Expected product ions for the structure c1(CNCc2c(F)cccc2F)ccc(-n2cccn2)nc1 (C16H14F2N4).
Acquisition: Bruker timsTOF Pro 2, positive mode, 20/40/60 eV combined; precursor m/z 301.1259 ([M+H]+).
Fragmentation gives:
-----
• 78.0346,4 C5H4N+
• 92.0504,16 C6H6N+
• 117.0581,10
• 127.0362,21 C7H5F2+
• 131.0625,5
• 142.0472,4 C7H6F2N+
• 145.0644,4 C8H7N3+
• 146.0722,12 C8H8N3+
• 158.0723,7 C9H8N3+
• 159.0794,4 C9H9N3+
• 160.0879,100 C9H10N3+
• 301.1270,61 C16H15F2N4+
-----
CCS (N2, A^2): 164.0
